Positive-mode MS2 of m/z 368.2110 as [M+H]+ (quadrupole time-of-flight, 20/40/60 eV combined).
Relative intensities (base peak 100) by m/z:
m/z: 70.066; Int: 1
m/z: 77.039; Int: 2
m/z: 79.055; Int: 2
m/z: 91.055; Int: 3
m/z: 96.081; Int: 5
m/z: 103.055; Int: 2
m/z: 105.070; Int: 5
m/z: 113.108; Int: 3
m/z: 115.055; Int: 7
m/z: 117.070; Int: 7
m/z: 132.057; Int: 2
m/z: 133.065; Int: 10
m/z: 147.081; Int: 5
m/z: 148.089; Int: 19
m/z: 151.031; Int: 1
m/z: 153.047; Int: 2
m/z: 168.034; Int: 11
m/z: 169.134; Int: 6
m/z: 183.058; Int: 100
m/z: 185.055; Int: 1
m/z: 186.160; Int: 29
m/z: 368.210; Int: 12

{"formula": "C19H30ClN3O2", "smiles": "COc1c(C)cc(C(C)NC2CCN(CC(=O)N(C)C)CC2)cc1Cl"}
